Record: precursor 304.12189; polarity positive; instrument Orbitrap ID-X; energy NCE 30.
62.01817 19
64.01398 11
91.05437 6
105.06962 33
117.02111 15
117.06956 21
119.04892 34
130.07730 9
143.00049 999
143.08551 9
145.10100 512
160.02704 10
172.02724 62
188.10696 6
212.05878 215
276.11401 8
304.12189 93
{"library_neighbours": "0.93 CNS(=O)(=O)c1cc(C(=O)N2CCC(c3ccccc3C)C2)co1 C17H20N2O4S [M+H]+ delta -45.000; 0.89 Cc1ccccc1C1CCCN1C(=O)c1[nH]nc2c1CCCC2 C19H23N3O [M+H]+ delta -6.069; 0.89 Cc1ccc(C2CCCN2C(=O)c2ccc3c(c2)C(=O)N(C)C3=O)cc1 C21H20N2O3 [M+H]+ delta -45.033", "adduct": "[M+H]+", "formula": "C16H18ClN3O", "fragments": "212.05878 C9H11ClN3O+, 145.10100 C11H13+, 143.00049 C5H4ClN2O+", "smiles": "Cc1ccccc1C1CCCN1C(=O)c1c(Cl)cnn1C", "name": "4-CHLORO-1-METHYL-5-[2-(2-METHYLPHENYL)PYRROLIDINE-1-CARBONYL]-1H-PYRAZOLE"}
